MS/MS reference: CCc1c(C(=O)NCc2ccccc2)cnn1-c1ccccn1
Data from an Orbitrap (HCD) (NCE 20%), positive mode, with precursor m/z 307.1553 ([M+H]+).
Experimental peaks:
91.0542, 228 (C7H7+)
174.1027, 52 (C10H12N3+)
200.0819, 219 (C11H10N3O+)
264.1496, 55
307.1556, 999 (C18H19N4O+)
